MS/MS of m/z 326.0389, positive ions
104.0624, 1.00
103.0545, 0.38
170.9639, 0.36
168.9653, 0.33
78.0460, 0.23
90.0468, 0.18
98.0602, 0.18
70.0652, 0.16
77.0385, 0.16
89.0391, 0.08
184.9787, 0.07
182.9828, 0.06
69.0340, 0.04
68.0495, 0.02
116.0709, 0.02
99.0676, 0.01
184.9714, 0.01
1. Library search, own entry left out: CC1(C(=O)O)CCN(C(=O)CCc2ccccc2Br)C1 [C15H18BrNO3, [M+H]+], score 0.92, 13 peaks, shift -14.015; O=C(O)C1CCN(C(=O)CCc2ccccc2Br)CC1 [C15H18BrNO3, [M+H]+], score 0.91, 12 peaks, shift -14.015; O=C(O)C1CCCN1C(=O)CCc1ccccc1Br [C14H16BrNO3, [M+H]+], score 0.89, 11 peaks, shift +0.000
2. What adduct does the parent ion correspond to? [M+H]+
3. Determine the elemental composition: C14H16BrNO3
4. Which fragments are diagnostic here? 77.0385 = phenyl, 70.0652 = pyrrolinium (proline/pyrrolidine immonium)
5. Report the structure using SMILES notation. c1cccc(CCC(=O)N2CCC(C(=O)O)C2)c1Br
6. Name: 1-[3-(2-bromophenyl)propanoyl]pyrrolidine-3-carboxylic acid
7. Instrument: Bruker timsTOF Pro 2
8. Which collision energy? 60 eV
9. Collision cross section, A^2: 161.5
